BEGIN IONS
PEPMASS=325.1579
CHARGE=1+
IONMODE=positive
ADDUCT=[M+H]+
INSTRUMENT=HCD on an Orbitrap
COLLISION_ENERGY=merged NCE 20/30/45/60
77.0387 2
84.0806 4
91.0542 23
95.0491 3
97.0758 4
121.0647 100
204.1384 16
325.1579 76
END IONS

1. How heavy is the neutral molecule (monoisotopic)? 324.1508
2. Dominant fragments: 204.1384 C13H18NO+; 121.0647 C8H9O+; 91.0542 C7H7+
3. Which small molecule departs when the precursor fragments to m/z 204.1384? C3H7NO2S
4. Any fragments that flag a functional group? 91.0542 = benzyl/tropylium; 84.0806 = tetrahydropyridinium (piperidine type); 77.0387 = phenyl
5. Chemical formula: C16H24N2O3S
6. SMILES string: COc1cccc(CN2CCCC(NS(=O)(=O)C3CC3)C2)c1
